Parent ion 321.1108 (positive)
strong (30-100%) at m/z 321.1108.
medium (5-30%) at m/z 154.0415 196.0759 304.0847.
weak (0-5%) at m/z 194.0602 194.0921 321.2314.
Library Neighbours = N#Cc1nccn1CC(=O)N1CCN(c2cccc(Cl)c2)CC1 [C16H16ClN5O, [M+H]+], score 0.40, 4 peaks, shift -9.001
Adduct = [M+H]+
Formula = C15H17ClN4O2
Groups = tertiary amine, aniline nitrogen, benzene ring, piperazine, pyrimidine, aryl chloride
Smiles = O=c1cc(CN2CCN(c3ccc(Cl)cc3)CC2)[nH]c(=O)[nH]1
Name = 6-{[4-(4-chlorophenyl)-1-piperazinyl]methyl}-2,4(1H,3H)-pyrimidinedione
Instrument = Orbitrap ID-X
Collision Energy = NCE 20%
